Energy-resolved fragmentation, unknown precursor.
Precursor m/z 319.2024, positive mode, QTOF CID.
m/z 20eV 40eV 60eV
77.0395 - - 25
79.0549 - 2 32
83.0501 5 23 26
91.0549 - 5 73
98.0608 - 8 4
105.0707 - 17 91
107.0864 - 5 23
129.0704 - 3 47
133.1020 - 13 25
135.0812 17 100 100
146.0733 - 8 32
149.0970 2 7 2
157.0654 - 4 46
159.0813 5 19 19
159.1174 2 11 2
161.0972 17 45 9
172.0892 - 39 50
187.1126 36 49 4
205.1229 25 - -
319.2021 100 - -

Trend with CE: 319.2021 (C18H27N2O3+) dominant early, 135.0812 (C9H11O+) dominant late.
{"adduct": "[M+H]+", "fragments": "205.1229 C13H17O2+; 187.1126 C13H15O+; 172.0892 C12H12O+; 161.0972 C11H13O+; 159.1174 C12H15+; 159.0813 C11H11O+; 157.0654 C11H9O+; 146.0733 C10H10O+", "formula": "C18H26N2O3", "smiles": "Cc1ccc(CNC(=O)C2CCNC2)c(OCC2CCOC2)c1"}
